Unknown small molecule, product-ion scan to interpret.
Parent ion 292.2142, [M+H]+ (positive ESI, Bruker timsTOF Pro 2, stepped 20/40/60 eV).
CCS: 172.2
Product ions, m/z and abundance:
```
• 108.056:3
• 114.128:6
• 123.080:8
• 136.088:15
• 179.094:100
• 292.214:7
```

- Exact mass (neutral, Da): 291.2059
- Assign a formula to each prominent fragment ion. 179.094 C8H11N4O+, 136.088 C7H10N3+, 123.080 C8H11O+, 114.128 C7H16N+
- How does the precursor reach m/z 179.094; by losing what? C7H15N
- Give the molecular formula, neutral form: C15H25N5O
- Name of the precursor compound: N-(2-{5H,6H,7H-pyrrolo[2,1-c][1,2,4]triazol-3-yl}ethyl)azocane-1-carboxamide
- Output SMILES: O=C(NCCc1nnc2n1CCC2)N1CCCCCCC1
